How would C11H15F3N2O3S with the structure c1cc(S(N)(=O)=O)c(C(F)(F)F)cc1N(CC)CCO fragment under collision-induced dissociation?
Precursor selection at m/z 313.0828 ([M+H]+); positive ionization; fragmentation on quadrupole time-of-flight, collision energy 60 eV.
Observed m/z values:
- Dominant (> 30 %): 117.058 118.066 166.047 [C9H6F2N+] 173.045 174.052 [C8H7F3N+] 186.053 [C9H7F3N+] 187.060 253.025 [C8H8F3N2O2S+]
CCS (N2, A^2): 167.9
